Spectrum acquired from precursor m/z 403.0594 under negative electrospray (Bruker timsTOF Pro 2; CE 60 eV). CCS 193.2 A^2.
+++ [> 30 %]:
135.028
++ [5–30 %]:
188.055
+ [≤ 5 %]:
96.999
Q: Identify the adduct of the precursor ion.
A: [M-H]-
Q: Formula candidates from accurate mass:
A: C19H17FN2O3S2 (+0.5 ppm), C20H5FN10 (-3.9 ppm), C12H18ClFN2O10 (+8.1 ppm); 247 CHNOPSFCl formulas within 10 ppm
Q: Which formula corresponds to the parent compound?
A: C19H17FN2O3S2
Q: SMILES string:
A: O=C(CS(=O)(=O)Cc1csc(-c2ccccc2)n1)NCc1ccccc1F
